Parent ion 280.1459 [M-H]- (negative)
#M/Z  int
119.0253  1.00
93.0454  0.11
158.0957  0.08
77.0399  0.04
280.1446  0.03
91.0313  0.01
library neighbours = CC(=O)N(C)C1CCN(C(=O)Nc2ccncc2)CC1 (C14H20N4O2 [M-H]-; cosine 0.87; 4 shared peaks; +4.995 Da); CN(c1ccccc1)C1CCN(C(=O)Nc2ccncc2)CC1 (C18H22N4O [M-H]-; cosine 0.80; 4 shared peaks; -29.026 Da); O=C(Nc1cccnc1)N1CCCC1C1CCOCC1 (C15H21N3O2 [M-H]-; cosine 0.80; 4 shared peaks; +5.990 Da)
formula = C17H19N3O
fragments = 158.0957 C11H12N-, 119.0253 C6H3N2O-, 93.0454 C5H5N2-
groups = urea, benzene ring, pyridine, piperidine
smiles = O=C(Nc1cccnc1)N1CCC(c2ccccc2)CC1
instrument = Bruker timsTOF Pro 2
collision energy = 40 eV
ccs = 174.7
